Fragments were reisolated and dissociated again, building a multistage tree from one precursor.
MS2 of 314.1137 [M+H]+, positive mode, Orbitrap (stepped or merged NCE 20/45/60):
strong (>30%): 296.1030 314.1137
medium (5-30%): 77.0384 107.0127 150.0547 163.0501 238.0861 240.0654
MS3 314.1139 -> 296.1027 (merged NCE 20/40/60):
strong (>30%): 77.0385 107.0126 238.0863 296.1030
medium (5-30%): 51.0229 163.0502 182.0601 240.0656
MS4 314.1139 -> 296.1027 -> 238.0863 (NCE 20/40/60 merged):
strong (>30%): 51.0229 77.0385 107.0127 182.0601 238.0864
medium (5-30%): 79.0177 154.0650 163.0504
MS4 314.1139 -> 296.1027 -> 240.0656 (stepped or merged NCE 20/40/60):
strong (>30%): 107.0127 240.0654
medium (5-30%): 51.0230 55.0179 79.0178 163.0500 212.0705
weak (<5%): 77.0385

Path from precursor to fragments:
C16H16N3O4+ -(H2O)-> C16H14N3O3+ -(CH2N2O)-> C15H12NO2+
C16H16N3O4+ -(H2O)-> C16H14N3O3+ -(C2H4N2)-> C14H10NO3+
Formula: C16H15N3O4
In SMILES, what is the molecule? O=C(Nc1ccc2c(c1)OCCO2)c1cc2c(nn1)CCOC2
